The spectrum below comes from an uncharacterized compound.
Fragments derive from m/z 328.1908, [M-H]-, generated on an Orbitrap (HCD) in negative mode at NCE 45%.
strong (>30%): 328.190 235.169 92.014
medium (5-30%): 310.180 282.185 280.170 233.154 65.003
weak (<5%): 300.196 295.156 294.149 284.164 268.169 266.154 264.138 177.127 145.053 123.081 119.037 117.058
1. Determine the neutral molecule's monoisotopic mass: 329.1991
2. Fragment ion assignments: 282.185 C19H24NO-, 235.169 C15H23O2-, 233.154 C15H21O2-, 92.014 C5H2NO-, 65.003 C4HO-
3. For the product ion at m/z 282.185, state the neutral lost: CH2O2
4. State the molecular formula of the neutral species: C20H27NO3
5. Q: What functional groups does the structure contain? alcohol; nitrile; epoxide; steroid-type tetracycle
6. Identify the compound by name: Trilostane
7. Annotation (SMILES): CC12CCC3C(CCC45OC4C(O)=C(C#N)CC35C)C1CCC2O
